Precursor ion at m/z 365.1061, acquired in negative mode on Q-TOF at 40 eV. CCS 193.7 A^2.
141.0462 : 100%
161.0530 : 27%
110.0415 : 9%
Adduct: [M-H]-
Candidate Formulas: C19H15FN4O3 (+1.5 ppm), C19H23FO2S2 (+2.8 ppm), C13H17F3N4O5 (-4.7 ppm); 121 CHNOPSFCl formulas within 10 ppm
Formula: C19H15FN4O3
Fragments: 161.0530 C9H6FN2-, 141.0462 C9H5N2-
Smiles: CN1C(=O)COc2ccc(NC(=O)c3ccn(-c4ccccc4F)n3)cc21
Name: 1-(2-fluorophenyl)-N-(4-methyl-3-oxo-3,4-dihydro-2H-1,4-benzoxazin-6-yl)-1H-pyrazole-3-carboxamide
